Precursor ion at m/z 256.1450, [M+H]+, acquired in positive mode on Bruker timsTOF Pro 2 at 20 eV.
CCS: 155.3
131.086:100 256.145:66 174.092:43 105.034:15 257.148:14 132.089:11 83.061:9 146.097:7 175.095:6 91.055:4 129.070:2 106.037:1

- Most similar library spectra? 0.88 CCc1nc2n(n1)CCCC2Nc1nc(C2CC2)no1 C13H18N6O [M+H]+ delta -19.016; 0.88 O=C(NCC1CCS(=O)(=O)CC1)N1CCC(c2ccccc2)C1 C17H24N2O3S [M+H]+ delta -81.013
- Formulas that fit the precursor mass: C15H17N3O (+2.2 ppm), C14H22ClNO (-5.0 ppm), C10H23FNO3P (-8.8 ppm); 11 CHNOPSFCl formulas within 10 ppm
- Identify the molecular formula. C15H17N3O
- Formula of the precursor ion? C15H18N3O+
- Assign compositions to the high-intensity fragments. 146.097 C10H12N+, 131.086 C10H11+, 83.061 C4H7N2+
- Give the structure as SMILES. n1c(C2CC2)noc1N1CCCC1c1ccccc1
- Substance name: 3-cyclopropyl-5-(2-phenylpyrrolidin-1-yl)-1,2,4-oxadiazole
